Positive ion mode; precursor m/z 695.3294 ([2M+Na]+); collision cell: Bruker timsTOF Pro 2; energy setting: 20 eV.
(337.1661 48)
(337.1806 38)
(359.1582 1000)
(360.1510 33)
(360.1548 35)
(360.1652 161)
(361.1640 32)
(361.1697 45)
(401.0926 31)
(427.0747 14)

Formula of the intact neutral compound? C18H20N6O.
